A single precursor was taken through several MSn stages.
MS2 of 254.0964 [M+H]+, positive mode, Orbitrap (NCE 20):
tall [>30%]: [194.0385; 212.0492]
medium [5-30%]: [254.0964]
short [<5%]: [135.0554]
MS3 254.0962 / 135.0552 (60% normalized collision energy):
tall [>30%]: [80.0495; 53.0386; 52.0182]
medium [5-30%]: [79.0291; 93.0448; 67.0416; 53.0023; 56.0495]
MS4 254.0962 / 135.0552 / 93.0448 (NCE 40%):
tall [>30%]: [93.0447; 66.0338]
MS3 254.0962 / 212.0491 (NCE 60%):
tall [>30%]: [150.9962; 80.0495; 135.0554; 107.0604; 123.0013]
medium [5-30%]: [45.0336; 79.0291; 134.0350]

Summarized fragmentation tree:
C11H16N3O2S+, minus C3H6 gives C8H10N3O2S+
{"formula": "C11H15N3O2S", "class": "Organoheterocyclic compounds > Pyrrolopyrimidines", "smiles": "c12[nH]ccc1n(CCOC(C)C)c(=S)[nH]c2=O", "name": "Verdiperstat"}
